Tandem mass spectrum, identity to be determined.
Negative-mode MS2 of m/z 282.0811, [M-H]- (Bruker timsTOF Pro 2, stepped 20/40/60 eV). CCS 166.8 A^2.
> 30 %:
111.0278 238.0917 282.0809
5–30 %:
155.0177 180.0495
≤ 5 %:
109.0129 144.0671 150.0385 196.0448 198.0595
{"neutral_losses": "CO2 (carbon dioxide) to 238.0917", "formula": "C13H17NO4S", "groups": "carboxylic acid; amide; morpholine; thiophene", "smiles": "Cc1cc(C(=O)N2CCOCC2CC(=O)O)c(C)s1"}
